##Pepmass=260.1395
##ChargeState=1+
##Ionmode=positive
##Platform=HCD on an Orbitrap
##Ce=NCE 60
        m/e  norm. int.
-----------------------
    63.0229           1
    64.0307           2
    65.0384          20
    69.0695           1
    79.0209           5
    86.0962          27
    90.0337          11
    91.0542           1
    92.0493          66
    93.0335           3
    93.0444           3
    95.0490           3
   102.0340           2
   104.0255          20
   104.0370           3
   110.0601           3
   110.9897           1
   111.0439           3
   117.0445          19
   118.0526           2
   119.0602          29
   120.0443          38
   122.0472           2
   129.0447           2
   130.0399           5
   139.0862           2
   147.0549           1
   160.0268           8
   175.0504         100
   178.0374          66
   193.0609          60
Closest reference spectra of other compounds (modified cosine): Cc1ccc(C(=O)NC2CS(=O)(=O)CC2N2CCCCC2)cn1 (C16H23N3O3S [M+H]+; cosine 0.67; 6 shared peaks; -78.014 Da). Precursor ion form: [M+H]+. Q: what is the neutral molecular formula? C14H17N3O2. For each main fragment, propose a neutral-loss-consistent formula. 175.0504 C9H7N2O2+; 160.0268 C8H4N2O2+; 130.0399 C7H4N3+; 119.0602 C7H7N2+; 117.0445 C7H5N2+; 92.0493 C6H6N+; 86.0962 C5H12N+; 65.0384 C5H5+. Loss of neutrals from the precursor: C5H11N (piperidine) to 175.0504. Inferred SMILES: COc1cccc2c(C(=O)N3CCCCC3)n[nH]c12.
